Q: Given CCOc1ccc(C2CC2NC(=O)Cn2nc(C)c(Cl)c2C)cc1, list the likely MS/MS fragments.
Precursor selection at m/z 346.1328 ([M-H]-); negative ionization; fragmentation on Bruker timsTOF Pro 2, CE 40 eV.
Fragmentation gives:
```text
129.0222: 100
144.0455: 48
173.0480: 18
186.0553: 6
143.0378: 3
172.0403: 3
169.0176: 3
141.0230: 2
102.0117: 2
187.0641: 2
146.0613: 2
```
Collision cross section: 196.3
